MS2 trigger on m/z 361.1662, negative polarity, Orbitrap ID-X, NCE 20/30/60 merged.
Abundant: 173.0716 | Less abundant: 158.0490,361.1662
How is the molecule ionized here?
[M-H]-
Assigned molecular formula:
C21H22N4O2
Loss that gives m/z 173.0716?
C11H12N2O
What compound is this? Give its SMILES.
Cn1c(=O)ccc2ccc(NC(=O)NCCN3CCc4ccccc43)cc21
